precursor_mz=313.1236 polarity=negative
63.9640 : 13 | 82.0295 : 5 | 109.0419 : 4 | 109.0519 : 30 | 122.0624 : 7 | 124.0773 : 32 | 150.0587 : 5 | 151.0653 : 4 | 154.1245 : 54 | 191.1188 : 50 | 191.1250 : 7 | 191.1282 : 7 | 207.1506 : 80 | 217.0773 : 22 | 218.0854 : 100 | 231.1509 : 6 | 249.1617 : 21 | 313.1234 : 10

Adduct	[M-H]-
Formula	C14H22N2O4S
Precursor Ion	C14H21N2O4S-
Fragments	218.0854 C9H16NO3S-, 217.0773 C9H15NO3S-, 154.1245 C9H16NO-, 150.0587 C5H12NO2S-, 124.0773 C7H10NO-, 82.0295 C4H4NO-, 63.9640 O2S-
Smiles	C(=O)(NC1CCCCC1)C(C)S(=O)(=O)Cc1cc(C)on1
Name	N-cyclohexyl-2-[(5-methyl-1,2-oxazol-3-yl)methanesulfonyl]propanamide
Instrument	Bruker timsTOF Pro 2
Collision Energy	stepped 20/40/60 eV
Ccs	172.7
